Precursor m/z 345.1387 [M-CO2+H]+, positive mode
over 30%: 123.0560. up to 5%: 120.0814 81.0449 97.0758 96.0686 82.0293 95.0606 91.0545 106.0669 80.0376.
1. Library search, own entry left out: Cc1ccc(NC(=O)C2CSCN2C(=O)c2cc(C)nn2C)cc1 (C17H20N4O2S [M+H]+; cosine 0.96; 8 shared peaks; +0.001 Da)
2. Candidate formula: C18H20N4O4S
3. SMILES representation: CCc1nnc(C2CN(S(=O)(=O)Cc3cccc4cccnc34)CCO2)o1
4. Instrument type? Bruker timsTOF Pro 2
5. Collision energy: 60 eV
6. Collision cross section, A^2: 183.3
